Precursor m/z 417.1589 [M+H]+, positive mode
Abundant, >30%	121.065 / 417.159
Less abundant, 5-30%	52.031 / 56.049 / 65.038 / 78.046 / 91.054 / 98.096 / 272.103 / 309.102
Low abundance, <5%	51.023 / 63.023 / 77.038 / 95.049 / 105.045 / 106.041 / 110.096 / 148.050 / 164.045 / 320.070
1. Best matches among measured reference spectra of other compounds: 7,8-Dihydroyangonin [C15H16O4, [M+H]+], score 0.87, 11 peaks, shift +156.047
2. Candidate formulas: C20H24N4O4S (-0.5 ppm), C20H30ClO5P (-0.8 ppm), C15H27F2N2O7P (-1.9 ppm), C22H26Cl2N4 (-4.4 ppm); 86 CHNOPSFCl formulas within 5 ppm
3. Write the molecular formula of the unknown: C20H24N4O4S
4. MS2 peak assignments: 121.065 C8H9O+, 98.096 C6H12N+, 91.054 C7H7+, 78.046 C6H6+, 65.038 C5H5+
5. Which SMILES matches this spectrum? COc1cccc(Cn2nc3ccc(S(=O)(=O)N4CCC(C)CC4)cn3c2=O)c1
6. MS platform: Orbitrap ID-X, MSn scans merged into one pseudo-MS2
7. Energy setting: stepped or merged NCE 20/30/40/60
